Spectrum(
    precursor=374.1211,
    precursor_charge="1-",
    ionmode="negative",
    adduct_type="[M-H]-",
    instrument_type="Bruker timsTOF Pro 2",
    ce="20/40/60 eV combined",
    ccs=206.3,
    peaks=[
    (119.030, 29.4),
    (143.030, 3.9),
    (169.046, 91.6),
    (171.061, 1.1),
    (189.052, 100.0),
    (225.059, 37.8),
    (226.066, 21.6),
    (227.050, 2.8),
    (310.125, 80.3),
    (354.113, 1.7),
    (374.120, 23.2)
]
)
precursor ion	C20H18F2NO4-
formula	C20H19F2NO4
smiles	O=C(O)CN(C(=O)c1ccc(-c2ccc(F)cc2)cc1F)C1CCOCC1
name	2-(1-{3,4'-difluoro-[1,1'-biphenyl]-4-yl}-N-(oxan-4-yl)formamido)acetic acid
